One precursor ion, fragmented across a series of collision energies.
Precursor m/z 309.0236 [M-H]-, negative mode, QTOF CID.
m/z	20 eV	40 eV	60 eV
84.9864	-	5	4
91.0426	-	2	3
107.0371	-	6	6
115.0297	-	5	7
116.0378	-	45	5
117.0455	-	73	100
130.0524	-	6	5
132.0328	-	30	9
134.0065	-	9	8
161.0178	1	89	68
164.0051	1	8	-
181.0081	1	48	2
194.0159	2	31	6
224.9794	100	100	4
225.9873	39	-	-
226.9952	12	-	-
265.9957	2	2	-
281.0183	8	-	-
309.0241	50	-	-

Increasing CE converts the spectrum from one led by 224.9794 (C8H5N2O2S2-) to one led by 117.0455 (C7H5N2-).
Fragments: 226.9952 C8H7N2O2S2-; 224.9794 C8H5N2O2S2-; 181.0081 C7H5N2O2S-; 161.0178 C8H5N2S-; 117.0455 C7H5N2-; 116.0378 C7H4N2-
Formula: C10H10N6O2S2
Smiles: Cn1nnnc1SCC1=Nc2ccccc2S(=O)(=O)N1
Name: 3-{[(1-methyl-1H-1,2,3,4-tetrazol-5-yl)sulfanyl]methyl}-2H-1lambda6,2,4-benzothiadiazine-1,1-dione
